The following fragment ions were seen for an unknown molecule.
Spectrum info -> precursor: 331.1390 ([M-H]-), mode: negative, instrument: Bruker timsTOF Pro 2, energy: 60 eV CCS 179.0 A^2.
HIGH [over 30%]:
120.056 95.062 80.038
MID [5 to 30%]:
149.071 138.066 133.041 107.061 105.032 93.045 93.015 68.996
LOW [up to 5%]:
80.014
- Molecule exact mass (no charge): 332.1460
- Which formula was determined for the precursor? C14H18F3N4O2-
- Label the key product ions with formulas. 120.056 C6H6N3-, 107.061 C6H7N2-, 95.062 C5H7N2-, 80.038 C4H4N2-, 68.996 CF3-
- Can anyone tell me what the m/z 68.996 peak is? CF3-
- Fragment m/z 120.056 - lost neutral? C8H12F3NO2
- Based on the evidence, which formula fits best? C14H19F3N4O2
- how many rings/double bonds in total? 6
- Which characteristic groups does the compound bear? amide, piperidine, pyrazole, trifluoromethyl
- Annotation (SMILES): CCc1cc(C(=O)NC2CCC(C(F)(F)F)N(C(C)=O)C2)[nH]n1
- What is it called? N-[1-acetyl-6-(trifluoromethyl)piperidin-3-yl]-3-ethyl-1H-pyrazole-5-carboxamide
